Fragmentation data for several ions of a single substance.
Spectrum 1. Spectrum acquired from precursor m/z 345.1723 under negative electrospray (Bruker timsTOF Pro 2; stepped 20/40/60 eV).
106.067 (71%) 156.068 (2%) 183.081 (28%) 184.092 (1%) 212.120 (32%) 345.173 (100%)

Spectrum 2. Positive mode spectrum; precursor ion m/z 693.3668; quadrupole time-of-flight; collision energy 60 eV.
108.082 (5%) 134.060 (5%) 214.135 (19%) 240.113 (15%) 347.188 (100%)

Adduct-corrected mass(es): 346.1796 from 345.1723 as [M-H]-; 346.1798 from 693.3668 as [2M+H]+.
{"formula": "C21H22N4O", "fragments": "from the [M-H]- precursor, 212.120 C13H14N3-, 106.067 C7H8N-", "smiles": "O=C(Nc1cccc(-c2cn3c(n2)CCCC3)c1)c1cc[nH]c1C1CC1"}
